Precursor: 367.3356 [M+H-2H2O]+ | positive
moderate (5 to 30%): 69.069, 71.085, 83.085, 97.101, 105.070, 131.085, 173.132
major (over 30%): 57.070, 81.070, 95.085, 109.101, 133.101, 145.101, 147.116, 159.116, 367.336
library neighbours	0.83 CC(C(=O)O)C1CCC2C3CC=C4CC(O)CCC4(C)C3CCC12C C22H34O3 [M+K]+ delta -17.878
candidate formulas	C27H46O2 (-0.8 ppm), C22H47ClN4 (+1.3 ppm), C20H46N6S (-2.5 ppm), C24H47FO3 (-3.7 ppm); 5 CHNOPSFCl formulas within 5 ppm
formula	C27H46O2
fragments	159.116 C12H15+, 145.101 C11H13+, 133.101 C10H13+, 95.085 C7H11+, 81.070 C6H9+
instrument	Orbitrap ID-X
collision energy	30% (normalized)
